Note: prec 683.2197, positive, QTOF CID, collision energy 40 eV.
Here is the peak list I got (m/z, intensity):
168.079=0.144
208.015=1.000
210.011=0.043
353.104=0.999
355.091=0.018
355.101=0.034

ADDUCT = [2M+Na]+
FORMULA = C16H18N4O2S
SMILES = Cc1cc(C)c(-c2nnc(SC(C)c3nnc(C)o3)o2)c(C)c1
